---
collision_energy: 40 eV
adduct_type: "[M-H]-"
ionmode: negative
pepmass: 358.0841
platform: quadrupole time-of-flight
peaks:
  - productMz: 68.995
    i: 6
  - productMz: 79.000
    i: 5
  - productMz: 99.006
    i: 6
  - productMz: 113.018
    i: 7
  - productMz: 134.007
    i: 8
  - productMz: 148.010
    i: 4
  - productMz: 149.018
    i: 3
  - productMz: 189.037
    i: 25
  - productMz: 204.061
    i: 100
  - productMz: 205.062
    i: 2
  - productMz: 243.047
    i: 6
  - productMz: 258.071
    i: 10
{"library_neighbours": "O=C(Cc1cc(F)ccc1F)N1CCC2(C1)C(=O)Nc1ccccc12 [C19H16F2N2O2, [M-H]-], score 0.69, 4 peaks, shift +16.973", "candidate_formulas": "C15H16F3N3O2S (-0.4 ppm), C10H20ClFN5O4P (-3.3 ppm), C17H17ClF3NO2 (+3.9 ppm), C13H18FN5O2S2 (+7.7 ppm); 106 CHNOPSFCl formulas within 10 ppm", "formula": "C15H16F3N3O2S", "fragments": "258.071 C13H12N3OS-, 204.061 C10H10N3S-, 134.007 C7H4NS-, 113.018 C4H5N2S-, 68.995 CF3-", "groups": "amide; benzene ring; imidazole; trifluoromethyl", "smiles": "C(C)(OCC(F)(F)F)C(=O)Nc1ccccc1Sc1nccn1C"}
